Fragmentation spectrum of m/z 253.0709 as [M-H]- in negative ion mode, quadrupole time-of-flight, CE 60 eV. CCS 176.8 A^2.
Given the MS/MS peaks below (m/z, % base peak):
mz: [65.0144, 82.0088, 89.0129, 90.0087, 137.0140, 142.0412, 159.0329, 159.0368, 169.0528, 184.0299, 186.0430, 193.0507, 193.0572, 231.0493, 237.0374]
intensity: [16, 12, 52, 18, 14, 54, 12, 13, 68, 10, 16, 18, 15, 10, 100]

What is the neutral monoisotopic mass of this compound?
254.0779
Determine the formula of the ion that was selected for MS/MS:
C11H8F3N4-
Label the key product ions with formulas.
237.0374 C10H4F3N4-, 193.0507 C11H5N4-, 169.0528 C9H5N4-, 137.0140 C9HN2-, 89.0129 C5HN2-
Looking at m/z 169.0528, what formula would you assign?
C9H5N4-
Identify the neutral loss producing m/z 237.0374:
CH4
Deduce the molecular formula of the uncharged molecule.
C11H9F3N4
Degree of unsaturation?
8
Which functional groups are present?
pyridine, pyrimidine, trifluoromethyl
Best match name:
N-methyl-2-(pyridin-4-yl)-6-(trifluoromethyl)pyrimidin-4-amine
Structure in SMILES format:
FC(F)(F)c1cc(NC)nc(-c2ccncc2)n1
